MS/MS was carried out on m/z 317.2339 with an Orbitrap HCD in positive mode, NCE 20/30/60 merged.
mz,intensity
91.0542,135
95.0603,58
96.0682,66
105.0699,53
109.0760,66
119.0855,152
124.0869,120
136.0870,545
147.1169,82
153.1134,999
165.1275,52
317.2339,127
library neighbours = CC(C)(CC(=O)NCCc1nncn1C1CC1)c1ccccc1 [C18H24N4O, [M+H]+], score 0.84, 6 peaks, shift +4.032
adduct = [M+H]+
formula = C18H28N4O
groups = alcohol; secondary amine
smiles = C1C2CC3CC1C(CO)(NCc1nc(C4CC4)nn1C)C(C2)C3
